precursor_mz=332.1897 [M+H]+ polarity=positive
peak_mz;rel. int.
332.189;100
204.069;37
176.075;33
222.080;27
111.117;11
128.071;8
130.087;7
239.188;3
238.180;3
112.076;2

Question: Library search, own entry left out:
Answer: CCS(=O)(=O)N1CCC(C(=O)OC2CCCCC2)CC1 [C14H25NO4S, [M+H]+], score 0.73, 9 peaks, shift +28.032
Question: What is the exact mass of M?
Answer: 331.1817
Question: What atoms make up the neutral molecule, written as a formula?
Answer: C16H29NO4S
Question: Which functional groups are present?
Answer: ester, sulfonamide, piperidine
Question: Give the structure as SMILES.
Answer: CCC1CCCCC1OC(=O)C1CCN(S(=O)(=O)CC)CC1
Question: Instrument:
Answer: Bruker timsTOF Pro 2
Question: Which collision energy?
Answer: 20 eV
Question: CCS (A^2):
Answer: 186.2
